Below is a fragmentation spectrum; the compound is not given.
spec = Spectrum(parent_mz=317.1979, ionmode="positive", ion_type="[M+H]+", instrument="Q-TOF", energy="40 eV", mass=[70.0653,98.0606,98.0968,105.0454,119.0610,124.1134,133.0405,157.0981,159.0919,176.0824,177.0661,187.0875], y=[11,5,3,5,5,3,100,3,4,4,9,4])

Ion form [M+H]+; neutral M computed as 317.1979 - 1.0073 = 316.1906.
18 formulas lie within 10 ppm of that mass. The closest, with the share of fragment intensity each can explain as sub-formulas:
C17H24N4O2 +2.2 ppm, 100%
C12H25ClN8 +4.9 ppm, 86%
C10H21FN10O +7.1 ppm, 29%
Unlike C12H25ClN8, C17H24N4O2 can explain m/z 157.0981, namely as C7H13N2O2+.
Fragment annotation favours C17H24N4O2, with a +2.2 ppm error and RDBE of 8.
Fragment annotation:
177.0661 C9H9N2O2+, loss of C8H16N2
159.0919 C10H11N2+, loss of C7H14N2O2
133.0405 C7H5N2O+, loss of C10H20N2O
119.0610 C7H7N2+, loss of C10H18N2O2
105.0454 C6H5N2+, loss of C11H20N2O2
98.0606 C5H8NO+, loss of C12H17N3O
70.0653 C4H8N+, loss of C13H17N3O2
The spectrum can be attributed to 5-(2-{[(cyclopropylmethyl)(methyl)amino]methyl}morpholine-4-carbonyl)-1-methyl-1H-pyrrole-3-carbonitrile, C17H24N4O2, CN(CC1CC1)CC1CN(C(=O)c2cc(C#N)cn2C)CCO1.
